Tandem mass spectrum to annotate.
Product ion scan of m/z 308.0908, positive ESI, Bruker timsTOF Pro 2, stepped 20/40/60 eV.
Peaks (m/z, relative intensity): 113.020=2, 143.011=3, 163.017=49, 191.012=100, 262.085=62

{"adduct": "[M+H]+", "neutral_mass": "307.0832", "precursor_ion": "C13H14F4NO3+", "fragments": "262.085 C12H12F4NO+, 163.017 C7H3F4+", "neutral_losses": "CH2O2 (formic acid (or H2O + CO)) to 262.085", "formula": "C13H13F4NO3", "rdbe": "6", "groups": "carboxylic acid, amide, benzene ring, trifluoromethyl, aryl fluoride", "smiles": "CC(C)C(NC(=O)c1cccc(C(F)(F)F)c1F)C(=O)O"}
